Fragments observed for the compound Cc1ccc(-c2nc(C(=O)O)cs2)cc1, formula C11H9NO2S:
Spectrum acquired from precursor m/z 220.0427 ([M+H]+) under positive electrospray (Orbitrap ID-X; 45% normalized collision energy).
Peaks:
220.043	57 "C11H10NO2S+"
174.037	100 "C10H8NS+"
173.030	3 "C10H7NS+"
172.022	3 "C10H6NS+"
159.014	14 "C9H5NS+"
147.026	15
142.065	4
140.049	4
136.022	6
130.065	54
117.057	4
91.054	6 "C7H7+"
84.974	5
79.021	7
61.011	3
56.979	25
